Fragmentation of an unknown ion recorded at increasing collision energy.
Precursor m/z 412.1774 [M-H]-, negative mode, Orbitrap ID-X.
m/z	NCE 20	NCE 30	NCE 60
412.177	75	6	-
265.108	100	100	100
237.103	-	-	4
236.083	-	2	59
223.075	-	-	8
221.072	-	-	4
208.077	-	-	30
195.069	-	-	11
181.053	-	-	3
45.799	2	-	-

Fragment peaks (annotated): 265.108 C15H13N4O-; 236.083 C14H10N3O-. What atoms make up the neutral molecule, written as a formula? C24H23N5O2. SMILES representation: CCc1cccc(NC(=O)N2CCc3nc4cc(-c5ccccc5)[nH]n4c(=O)c3C2)c1. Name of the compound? N-(3-ethylphenyl)-9-oxo-2-phenyl-1,5,6,9-tetrahydropyrazolo[1,5-a]pyrido[4,3-d]pyrimidine-7(8H)-carboxamide.
